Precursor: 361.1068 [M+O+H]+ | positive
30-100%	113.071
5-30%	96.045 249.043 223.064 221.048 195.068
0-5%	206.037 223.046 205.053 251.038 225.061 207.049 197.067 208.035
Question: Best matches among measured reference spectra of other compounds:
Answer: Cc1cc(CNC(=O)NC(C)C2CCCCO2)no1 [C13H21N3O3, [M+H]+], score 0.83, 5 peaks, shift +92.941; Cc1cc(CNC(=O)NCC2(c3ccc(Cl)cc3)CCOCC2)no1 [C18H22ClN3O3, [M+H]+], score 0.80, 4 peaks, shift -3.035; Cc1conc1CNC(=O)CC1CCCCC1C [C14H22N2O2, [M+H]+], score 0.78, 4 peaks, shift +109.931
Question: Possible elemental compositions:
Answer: C17H17ClN4O2 (+1.8 ppm), C16H21ClO6 (+5.6 ppm), C17H22F2OS2 (-9.9 ppm); 93 CHNOPSFCl formulas within 10 ppm
Question: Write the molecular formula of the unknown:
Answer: C17H17ClN4O2
Question: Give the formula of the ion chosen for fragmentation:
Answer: C17H18ClN4O3+
Question: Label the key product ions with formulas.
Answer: 221.048 C11H10ClN2O+; 205.053 C11H10ClN2+; 113.071 C5H9N2O+; 96.045 C5H6NO+
Question: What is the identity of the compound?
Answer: 9-chloro-N-[1-(1,2-oxazol-3-yl)ethyl]-1H,2H,3H,4H-pyrazino[1,2-a]indole-2-carboxamide
Question: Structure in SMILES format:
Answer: CC(NC(=O)N1CCn2c(cc3c(Cl)cccc32)C1)c1ccon1
Question: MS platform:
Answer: Bruker timsTOF Pro 2
Question: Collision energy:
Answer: 20 eV
Question: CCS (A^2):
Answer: 180.9
